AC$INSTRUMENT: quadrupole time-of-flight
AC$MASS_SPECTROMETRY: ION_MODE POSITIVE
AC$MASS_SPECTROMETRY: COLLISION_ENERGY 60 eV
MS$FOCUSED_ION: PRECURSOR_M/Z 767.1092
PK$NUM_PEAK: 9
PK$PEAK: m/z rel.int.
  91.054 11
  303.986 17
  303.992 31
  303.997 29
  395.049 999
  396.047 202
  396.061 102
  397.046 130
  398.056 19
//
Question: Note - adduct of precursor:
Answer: [2M+Na]+
Question: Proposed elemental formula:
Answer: C18H16N2O3S2
Question: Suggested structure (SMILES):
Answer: CS(=O)(=O)c1ccccc1C(=O)N=c1sccn1Cc1ccccc1
